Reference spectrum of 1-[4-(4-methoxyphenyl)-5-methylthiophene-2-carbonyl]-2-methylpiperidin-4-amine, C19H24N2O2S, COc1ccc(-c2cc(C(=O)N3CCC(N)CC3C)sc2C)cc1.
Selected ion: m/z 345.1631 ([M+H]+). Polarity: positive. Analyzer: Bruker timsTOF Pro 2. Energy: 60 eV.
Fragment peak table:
```text
103.055	16%
116.063	9%
128.063	7%
131.050	28%
144.058	17%
146.074	90%
159.027	7% <C10H7S+>
159.081	100%
160.035	19% <C10H8S+>
171.027	16% <C11H7S+>
172.035	11% <C11H8S+>
187.022	10% <C11H7OS+>
188.030	37% <C11H8OS+>
203.053	10% <C12H11OS+>
216.025	13% <C12H8O2S+>
231.048	28% <C13H11O2S+>
```
Collision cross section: 189.9
